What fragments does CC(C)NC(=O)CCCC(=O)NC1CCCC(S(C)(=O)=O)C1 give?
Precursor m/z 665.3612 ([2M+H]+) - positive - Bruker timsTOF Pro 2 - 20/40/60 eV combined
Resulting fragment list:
strong (>30%): 156.1027 333.1842
medium (5-30%): 114.0552 274.1112
weak (<5%): 81.0700
